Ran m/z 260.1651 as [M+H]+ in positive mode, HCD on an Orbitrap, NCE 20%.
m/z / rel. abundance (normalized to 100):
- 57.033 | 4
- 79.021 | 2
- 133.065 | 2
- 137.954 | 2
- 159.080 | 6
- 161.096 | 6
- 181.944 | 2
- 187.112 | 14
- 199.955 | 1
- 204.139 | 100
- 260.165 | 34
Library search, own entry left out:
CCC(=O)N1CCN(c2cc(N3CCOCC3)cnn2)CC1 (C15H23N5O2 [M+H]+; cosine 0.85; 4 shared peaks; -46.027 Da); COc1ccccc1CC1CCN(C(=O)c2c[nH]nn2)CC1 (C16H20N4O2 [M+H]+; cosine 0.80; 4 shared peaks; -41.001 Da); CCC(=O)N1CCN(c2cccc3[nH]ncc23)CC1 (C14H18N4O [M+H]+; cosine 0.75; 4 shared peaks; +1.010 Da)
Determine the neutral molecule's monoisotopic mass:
259.1572
Which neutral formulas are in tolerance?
C9H21N7S (-0.4 ppm), C13H22FNO3 (-2.1 ppm), C16H21NO2 (+2.3 ppm), C6H19F2N7O2 (+3.8 ppm)
Molecular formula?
C16H21NO2
Top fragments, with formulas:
204.139 C13H18NO+, 187.112 C13H15O+, 161.096 C11H13O+, 159.080 C11H11O+, 57.033 C3H5O+
What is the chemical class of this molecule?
Indanes
Q: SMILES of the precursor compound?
CCC(=O)NCCC1CCc2ccc3c(c21)CCO3
What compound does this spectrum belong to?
Ramelteon
